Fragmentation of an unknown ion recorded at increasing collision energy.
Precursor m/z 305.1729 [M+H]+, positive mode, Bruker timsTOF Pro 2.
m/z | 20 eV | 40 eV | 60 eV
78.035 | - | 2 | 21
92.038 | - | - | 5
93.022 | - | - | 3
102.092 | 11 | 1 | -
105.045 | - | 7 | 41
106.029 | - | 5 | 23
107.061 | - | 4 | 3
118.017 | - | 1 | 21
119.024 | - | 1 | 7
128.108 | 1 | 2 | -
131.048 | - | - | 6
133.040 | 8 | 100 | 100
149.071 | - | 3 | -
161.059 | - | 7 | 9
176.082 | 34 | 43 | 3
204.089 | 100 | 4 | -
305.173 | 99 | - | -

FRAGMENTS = 204.089 C9H10N5O+; 105.045 C6H5N2+; 102.092 C5H12NO+
FORMULA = C14H20N6O2
SMILES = C(=O)(NCCN1CCCOCC1)c1cnc2c(c1)nnn2C
NAME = 3-methyl-N-[2-(1,4-oxazepan-4-yl)ethyl]-3H-[1,2,3]triazolo[4,5-b]pyridine-6-carboxamide
